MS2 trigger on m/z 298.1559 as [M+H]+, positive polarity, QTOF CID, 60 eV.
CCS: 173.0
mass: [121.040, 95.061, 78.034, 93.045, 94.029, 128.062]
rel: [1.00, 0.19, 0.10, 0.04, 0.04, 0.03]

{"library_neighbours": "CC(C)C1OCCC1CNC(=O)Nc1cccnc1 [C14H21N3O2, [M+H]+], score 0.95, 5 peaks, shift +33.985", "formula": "C17H19N3O2", "fragments": "121.040 C6H5N2O+; 95.061 C5H7N2+; 94.029 C5H4NO+; 93.045 C5H5N2+; 78.034 C5H4N+", "rdbe": "10", "name": "3-{[(2R,3S)-2-phenyloxolan-3-yl]methyl}-1-(pyridin-3-yl)urea", "smiles": "O=C(NCC1CCOC1c1ccccc1)Nc1cccnc1"}
